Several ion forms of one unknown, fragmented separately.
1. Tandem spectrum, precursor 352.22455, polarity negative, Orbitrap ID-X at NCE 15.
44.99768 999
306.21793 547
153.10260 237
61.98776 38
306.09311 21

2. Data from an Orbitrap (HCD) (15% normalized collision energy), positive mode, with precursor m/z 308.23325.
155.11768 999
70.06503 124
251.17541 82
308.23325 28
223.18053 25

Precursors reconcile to 307.2263 from 352.22455 as [M+HCOO]-, 307.2260 from 308.23325 as [M+H]+.
1. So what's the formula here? C17H29N3O2
2. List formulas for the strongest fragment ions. from the [M+H]+ precursor, 251.17541 C14H23N2O2+; 155.11768 C8H15N2O+; 70.06503 C4H8N+
3. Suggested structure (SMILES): O=C(NC(C)C1CCCCC1)N1CCCC1C(=O)NC1CC1
